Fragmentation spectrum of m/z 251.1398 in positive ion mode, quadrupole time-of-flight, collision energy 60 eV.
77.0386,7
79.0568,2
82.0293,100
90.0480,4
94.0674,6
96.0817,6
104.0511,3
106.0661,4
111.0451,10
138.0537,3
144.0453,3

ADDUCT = [M+H]+
CANDIDATE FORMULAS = C10H19FN2O4 (-1.4 ppm), C13H18N2O3 (+3.1 ppm), C8H19ClN6O (+6.5 ppm), C11H15FN6 (-6.8 ppm); 9 CHNOPSFCl formulas within 10 ppm
FORMULA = C13H18N2O3
NAME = 5-(5-ethyl-3-methyl-1,2-oxazole-4-carbonyl)-5-azaspiro[2.4]heptan-7-ol
SMILES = CCc1onc(C)c1C(=O)N1CC(O)C2(CC2)C1
